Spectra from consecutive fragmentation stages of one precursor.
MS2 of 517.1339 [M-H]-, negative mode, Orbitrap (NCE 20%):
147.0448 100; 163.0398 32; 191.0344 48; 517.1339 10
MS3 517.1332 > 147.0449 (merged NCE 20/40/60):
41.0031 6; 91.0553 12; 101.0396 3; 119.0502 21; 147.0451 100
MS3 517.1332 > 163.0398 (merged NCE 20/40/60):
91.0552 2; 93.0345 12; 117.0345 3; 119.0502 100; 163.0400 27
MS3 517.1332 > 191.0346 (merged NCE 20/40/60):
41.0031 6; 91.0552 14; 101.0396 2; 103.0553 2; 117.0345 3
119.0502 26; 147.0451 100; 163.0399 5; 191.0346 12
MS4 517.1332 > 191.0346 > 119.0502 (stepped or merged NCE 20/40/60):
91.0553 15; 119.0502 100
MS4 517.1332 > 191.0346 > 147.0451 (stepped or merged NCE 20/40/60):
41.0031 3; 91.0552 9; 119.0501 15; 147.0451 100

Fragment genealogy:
C25H25O12- -(C16H18O10)-> C9H7O2-
C25H25O12- -(C16H18O9)-> C9H7O3-
C25H25O12- -(C15H18O8)-> C10H7O4- -(C2O3)-> C8H7O-
C25H25O12- -(C15H18O8)-> C10H7O4- -(CO2)-> C9H7O2-
Candidate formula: C25H26O12
Natural-product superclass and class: Terpenoids / Monoterpenoids / Iridoids monoterpenoids
Propose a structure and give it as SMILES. O=C(C=Cc1ccc(O)cc1)OCC1=CC2OC(=O)C3=COC(OC4OC(CO)C(O)C(O)C4O)C1C32
Title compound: 10-O-Coumaroyl-10-O-deacetylasperuloside
Occurrence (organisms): Daphniphyllum himalense, Daphniphyllum himalaense, Daphniphyllum angustifolium
